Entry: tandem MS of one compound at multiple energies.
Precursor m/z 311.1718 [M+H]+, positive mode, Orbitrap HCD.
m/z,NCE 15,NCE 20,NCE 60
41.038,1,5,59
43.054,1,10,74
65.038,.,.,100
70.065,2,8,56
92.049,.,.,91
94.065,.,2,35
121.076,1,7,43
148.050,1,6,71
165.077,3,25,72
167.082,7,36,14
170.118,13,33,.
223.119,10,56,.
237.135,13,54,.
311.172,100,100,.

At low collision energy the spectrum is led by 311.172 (C14H23N4O4+); at high energy, 65.038 (C5H5+) takes over.
FRAGMENTS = 237.135 C11H17N4O2+; 223.119 C10H15N4O2+; 170.118 C9H16NO2+; 167.082 C8H11N2O2+; 165.077 C7H9N4O+; 148.050 C7H6N3O+; 94.065 C6H8N+; 92.049 C6H6N+
FORMULA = C14H22N4O4
SMILES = CCCOCC(=O)N1CCCC1c1n[nH]nc1C(=O)OCC
